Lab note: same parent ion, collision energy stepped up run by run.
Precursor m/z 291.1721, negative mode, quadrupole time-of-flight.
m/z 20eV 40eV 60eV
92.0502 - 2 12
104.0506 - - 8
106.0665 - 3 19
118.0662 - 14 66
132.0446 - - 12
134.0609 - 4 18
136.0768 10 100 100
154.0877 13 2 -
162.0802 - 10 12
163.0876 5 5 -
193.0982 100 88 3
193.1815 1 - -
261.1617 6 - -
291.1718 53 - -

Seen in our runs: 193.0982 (C10H13N2O2-) tops the low-energy scan, 136.0768 (C8H10NO-) tops the high-energy scan.
Question: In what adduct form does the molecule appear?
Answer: [M-H]-
Question: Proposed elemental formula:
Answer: C16H24N2O3
Question: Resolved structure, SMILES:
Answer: CC(C)CCC(=O)NCC(=O)Nc1ccc(CCO)cc1
